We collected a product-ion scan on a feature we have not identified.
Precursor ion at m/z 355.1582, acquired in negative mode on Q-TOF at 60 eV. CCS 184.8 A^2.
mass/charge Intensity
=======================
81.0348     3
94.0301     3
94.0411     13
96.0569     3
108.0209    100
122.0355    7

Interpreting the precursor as [M-H]- gives M = 355.1582 + 1.0073, i.e. 356.1655 Da.
Q: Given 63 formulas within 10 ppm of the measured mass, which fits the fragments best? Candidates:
C16H22F2N4O3 -1.5 ppm, 100%
C11H20N10O4 -4.0 ppm, 100%
C22H20N4O +5.0 ppm, 100%
C16H22F2N4O3 or C11H20N10O4? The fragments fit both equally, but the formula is C16H22F2N4O3 (-1.5 ppm, RDBE 7).
Going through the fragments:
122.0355 C5H4N3O-, loss of C11H17F2NO2
108.0209 C4H2N3O-, loss of C12H19F2NO2
96.0569 C4H6N3-, loss of C12H15F2NO3
94.0411 C4H4N3-, loss of C12H17F2NO3
Confirmed: C1CC(C(=O)Nc2ccn(CC(=O)N3CCOCC3)n2)CCC1(F)F (C16H22F2N4O3).
